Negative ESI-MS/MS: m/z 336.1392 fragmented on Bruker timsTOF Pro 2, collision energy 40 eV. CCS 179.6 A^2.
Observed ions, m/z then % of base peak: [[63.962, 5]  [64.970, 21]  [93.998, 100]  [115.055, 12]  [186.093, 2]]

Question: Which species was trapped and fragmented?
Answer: [M-H]-
Question: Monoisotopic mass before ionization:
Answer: 337.1460
Question: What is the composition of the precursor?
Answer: C16H22N3O3S-
Question: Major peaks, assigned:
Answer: 115.055 C9H7-, 93.998 CH4NO2S-, 64.970 HO2S-, 63.962 O2S-
Question: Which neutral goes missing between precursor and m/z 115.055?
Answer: C7H15N3O3S
Question: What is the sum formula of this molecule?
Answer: C16H23N3O3S
Question: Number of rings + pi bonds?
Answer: 7
Question: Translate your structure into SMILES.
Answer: CNS(=O)(=O)C1CCCN(C(=O)C2(N)Cc3ccccc3C2)C1
